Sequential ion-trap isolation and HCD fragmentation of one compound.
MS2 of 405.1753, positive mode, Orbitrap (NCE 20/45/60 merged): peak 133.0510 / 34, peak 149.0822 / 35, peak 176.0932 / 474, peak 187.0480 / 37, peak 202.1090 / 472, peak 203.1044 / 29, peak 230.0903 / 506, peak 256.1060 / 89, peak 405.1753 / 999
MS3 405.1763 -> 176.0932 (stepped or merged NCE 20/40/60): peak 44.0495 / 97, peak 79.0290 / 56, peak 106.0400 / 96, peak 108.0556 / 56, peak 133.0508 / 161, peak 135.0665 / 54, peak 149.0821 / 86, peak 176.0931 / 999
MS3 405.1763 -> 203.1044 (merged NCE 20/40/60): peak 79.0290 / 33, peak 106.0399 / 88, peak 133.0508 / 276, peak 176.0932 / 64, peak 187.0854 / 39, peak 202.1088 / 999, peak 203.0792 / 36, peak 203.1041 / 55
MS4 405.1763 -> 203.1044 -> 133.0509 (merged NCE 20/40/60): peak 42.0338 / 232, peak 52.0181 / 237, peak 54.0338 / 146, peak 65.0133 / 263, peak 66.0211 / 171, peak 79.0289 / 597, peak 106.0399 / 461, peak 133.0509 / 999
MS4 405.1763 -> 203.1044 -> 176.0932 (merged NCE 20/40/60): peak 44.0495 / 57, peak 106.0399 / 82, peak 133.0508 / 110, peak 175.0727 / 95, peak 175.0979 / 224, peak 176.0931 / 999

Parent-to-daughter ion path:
C18H20F3N8+ -(C10H10F3N3)-> C8H10N5+
Q: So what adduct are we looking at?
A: [M+H]+
Q: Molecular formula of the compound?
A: C18H19F3N8
Q: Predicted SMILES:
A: Cn1cnc2c(N3CCN(c4cc(C(F)(F)F)nc(C5CC5)n4)CC3)ncnc21
